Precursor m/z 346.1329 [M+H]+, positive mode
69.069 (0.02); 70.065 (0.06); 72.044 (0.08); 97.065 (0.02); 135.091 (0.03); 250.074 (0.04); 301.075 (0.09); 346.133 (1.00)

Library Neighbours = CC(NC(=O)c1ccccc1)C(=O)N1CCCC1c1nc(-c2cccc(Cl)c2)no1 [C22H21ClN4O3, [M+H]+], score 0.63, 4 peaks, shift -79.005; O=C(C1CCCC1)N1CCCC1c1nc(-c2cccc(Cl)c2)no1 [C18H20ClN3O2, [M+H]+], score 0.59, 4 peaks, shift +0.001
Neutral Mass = 345.1259
Candidate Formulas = C13H23ClF3N3S (+0.8 ppm), C16H19N5O2S (-0.9 ppm), C17H25Cl2NO2 (-1.8 ppm); 30 CHNOPSFCl formulas within 5 ppm
Formula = C16H19N5O2S
Smiles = Cc1cc(C(=O)Nc2nc(C)c(C(=O)N(C)C)s2)nc(C2CC2)n1
Instrument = Orbitrap ID-X
Collision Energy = NCE 20%
